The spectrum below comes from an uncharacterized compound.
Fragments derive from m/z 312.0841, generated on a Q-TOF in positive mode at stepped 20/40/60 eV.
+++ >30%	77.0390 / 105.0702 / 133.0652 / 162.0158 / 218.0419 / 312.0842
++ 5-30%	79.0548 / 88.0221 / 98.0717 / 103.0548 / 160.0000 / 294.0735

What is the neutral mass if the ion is [M+H]+? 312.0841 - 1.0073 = 311.0768 Da.
Even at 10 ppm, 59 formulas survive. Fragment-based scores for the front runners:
C13H17N3O2S2 +1.9 ppm, 100%
C9H13F3N5O2P +3.0 ppm, 91%
C11H19FNO4PS +3.8 ppm, 97%
C8H18ClN7S2 +4.7 ppm, 89%
C12H13N3O7 +4.7 ppm, 91%
C13H17N3O2S2 accounts for the largest share of fragment intensity and is selected (+1.9 ppm, RDBE 7).
Fragment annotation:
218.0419 C7H12N3OS2+, loss of C6H6O
162.0158 C4H8N3S2+, loss of C9H10O2
133.0652 C9H9O+, loss of C4H9N3OS2
105.0702 C8H9+, loss of C5H9N3O2S2
77.0390 C6H5+, loss of C7H13N3O2S2; phenyl
Likely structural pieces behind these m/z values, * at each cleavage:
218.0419 *CC(O)CSc1nnc(NCC)s1
162.0158 *Sc1nnc(NCC)s1
133.0652 *CC(*)COc1ccccc1
77.0390 *c1ccccc1
The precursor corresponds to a C13H17N3O2S2 species with structure CCNc1nnc(SCC(O)COc2ccccc2)s1.
